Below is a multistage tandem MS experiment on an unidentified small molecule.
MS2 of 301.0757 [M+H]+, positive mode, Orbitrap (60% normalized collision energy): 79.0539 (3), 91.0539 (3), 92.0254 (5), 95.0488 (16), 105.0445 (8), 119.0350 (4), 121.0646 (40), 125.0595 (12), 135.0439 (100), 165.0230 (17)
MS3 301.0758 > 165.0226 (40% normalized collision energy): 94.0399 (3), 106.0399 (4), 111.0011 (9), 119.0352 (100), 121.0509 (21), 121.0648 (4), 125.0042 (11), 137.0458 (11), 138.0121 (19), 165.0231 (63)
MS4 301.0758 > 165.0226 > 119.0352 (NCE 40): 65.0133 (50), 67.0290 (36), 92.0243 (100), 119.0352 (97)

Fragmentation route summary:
C14H13N4O2S+ -(C8H8O2)-> C6H5N4S+ -(CH2S)-> C5H3N4+
Based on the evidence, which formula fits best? C14H12N4O2S. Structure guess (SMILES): COc1ccc(C(=O)CSc2ncnc3nc[nH]c23)cc1.
